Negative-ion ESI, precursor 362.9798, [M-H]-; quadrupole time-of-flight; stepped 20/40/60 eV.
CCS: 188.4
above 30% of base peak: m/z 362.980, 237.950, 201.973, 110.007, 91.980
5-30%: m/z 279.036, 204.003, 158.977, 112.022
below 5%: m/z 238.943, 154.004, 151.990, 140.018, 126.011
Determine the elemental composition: C13H14Cl2N2O2S2
Compound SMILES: Cc1cnc(CCNS(=O)(=O)Cc2ccc(Cl)cc2Cl)s1
Molecule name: 1-(2,4-dichlorophenyl)-N-[2-(5-methyl-1,3-thiazol-2-yl)ethyl]methanesulfonamide
